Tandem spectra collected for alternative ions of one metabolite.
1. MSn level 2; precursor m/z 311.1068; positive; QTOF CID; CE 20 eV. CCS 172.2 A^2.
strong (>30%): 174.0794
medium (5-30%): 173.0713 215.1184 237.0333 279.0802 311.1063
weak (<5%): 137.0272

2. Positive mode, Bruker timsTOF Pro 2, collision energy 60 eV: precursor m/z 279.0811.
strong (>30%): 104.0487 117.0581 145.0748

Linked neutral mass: 310.0995 from 311.1068 as [M+H]+, 310.1000 from 279.0811 as [M+H-CH3OH]+
Question: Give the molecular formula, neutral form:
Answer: C14H18N2O4S
Question: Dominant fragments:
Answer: from the [M+H]+ precursor, 279.0802 C13H15N2O3S+, 237.0333 C10H9N2O3S+, 174.0794 C10H10N2O+, 173.0713 C10H9N2O+
Question: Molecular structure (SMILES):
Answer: COC(C)CS(=O)(=O)Nc1cccc(-c2ncco2)c1C
